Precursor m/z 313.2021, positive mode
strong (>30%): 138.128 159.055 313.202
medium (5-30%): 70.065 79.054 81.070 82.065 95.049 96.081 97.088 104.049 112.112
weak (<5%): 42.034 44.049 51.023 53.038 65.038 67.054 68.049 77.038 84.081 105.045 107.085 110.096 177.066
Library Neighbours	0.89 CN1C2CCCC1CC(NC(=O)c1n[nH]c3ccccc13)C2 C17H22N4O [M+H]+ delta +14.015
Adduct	[M+H]+
Candidate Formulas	C18H24N4O (-0.6 ppm), C8H22F2N10O (+0.7 ppm), C13H24F4N4 (+3.6 ppm), C15H25FN4O2 (-4.3 ppm); 11 CHNOPSFCl formulas within 5 ppm
Formula	C18H24N4O
Diagnostic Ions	77.038 = phenyl
Smiles	CN1C2CCCC1CC(NC(=O)c1nn(C)c3ccccc13)C2
Name	granisetron
Instrument	Orbitrap ID-X, MSn scans merged into one pseudo-MS2
Collision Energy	stepped or merged NCE 20/40/45/60
